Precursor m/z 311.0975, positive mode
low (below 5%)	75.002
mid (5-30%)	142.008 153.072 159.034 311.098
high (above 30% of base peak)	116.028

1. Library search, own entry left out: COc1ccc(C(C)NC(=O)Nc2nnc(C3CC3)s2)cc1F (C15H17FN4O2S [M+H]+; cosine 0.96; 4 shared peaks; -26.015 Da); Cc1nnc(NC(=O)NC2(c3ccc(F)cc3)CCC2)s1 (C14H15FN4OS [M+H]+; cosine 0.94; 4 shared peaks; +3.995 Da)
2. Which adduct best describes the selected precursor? [M+H]+
3. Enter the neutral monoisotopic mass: 310.0900
4. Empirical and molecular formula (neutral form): C13H15FN4O2S
5. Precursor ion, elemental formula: C13H16FN4O2S+
6. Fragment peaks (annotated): 153.072 C9H10FO+; 142.008 C4H4N3OS+; 116.028 C3H6N3S+
7. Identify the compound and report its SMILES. COc1ccc(C(C)NC(=O)Nc2nnc(C)s2)cc1F
8. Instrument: Bruker timsTOF Pro 2
9. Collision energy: 20 eV
10. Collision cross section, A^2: 172.6
